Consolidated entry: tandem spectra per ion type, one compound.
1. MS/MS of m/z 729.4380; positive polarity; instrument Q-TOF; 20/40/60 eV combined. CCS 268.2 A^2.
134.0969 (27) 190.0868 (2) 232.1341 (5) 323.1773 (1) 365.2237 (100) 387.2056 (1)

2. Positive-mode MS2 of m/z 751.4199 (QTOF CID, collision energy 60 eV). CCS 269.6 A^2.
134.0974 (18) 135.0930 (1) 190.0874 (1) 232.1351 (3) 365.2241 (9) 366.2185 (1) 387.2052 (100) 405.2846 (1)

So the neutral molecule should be 364.2154 from 729.4380 as [2M+H]+; 364.2153 from 751.4199 as [2M+Na]+.
FORMULA	C23H28N2O2
FRAGMENTS	from the [2M+H]+ precursor, 365.2237 C23H29N2O2+, 232.1341 C14H18NO2+, 134.0969 C9H12N+
NAME	1-(2,3-dimethylphenyl)-N-[2-methyl-6-(propan-2-yl)phenyl]-5-oxopyrrolidine-3-carboxamide
SMILES	Cc1cccc(N2CC(C(=O)Nc3c(C)cccc3C(C)C)CC2=O)c1C
